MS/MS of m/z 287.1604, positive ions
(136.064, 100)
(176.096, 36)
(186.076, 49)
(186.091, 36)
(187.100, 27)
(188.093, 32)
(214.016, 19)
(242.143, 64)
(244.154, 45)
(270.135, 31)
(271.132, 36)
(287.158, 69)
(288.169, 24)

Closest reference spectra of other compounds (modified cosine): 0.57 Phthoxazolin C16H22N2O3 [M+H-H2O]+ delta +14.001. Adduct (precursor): [M+H]+. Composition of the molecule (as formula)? C14H18N6O. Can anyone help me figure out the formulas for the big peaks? 244.154 C13H18N5+; 186.076 C9H8N5+; 136.064 C5H6N5+. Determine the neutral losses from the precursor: CHNO (isocyanic acid) to 244.154. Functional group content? lactam; piperidine; imidazole; pyrimidine. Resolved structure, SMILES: CCn1cnc2c(N3CCCC4C(=O)NCC43)ncnc21. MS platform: Bruker timsTOF Pro 2. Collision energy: 40 eV.
